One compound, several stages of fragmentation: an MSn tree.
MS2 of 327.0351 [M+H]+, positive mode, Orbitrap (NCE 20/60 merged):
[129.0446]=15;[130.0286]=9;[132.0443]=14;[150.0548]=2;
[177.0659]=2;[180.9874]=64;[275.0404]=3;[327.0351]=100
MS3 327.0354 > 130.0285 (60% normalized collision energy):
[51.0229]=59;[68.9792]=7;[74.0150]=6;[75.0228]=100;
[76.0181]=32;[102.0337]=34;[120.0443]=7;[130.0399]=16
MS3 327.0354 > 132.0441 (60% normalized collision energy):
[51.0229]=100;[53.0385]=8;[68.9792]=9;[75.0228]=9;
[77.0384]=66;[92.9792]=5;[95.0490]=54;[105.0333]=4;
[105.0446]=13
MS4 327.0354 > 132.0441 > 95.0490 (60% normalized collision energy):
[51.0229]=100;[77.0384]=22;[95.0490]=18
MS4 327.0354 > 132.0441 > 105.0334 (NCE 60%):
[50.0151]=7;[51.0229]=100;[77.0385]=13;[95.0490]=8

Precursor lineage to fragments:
C17H12ClN2OS+ -(C9H8ClNS)-> C8H4NO+
Q: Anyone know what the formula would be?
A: C17H11ClN2OS
Q: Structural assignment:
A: O=c1nc(Cc2csc3ccc(Cl)cc23)[nH]c2ccccc12
